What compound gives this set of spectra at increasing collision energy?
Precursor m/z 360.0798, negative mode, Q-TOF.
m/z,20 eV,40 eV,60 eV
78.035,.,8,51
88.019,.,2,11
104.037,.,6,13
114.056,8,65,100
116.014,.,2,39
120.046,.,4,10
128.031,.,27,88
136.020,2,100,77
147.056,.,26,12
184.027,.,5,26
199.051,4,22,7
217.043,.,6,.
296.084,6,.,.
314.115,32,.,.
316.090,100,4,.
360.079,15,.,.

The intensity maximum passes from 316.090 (C16H12F2N3O2-) at low energy to 114.056 (C5H8NO2-) at high energy.
{"adduct": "[M-H]-", "formula": "C17H13F2N3O4", "smiles": "O=C(NC1CCN(c2c(F)cccc2F)C1=O)c1ccc(C(=O)O)nc1"}
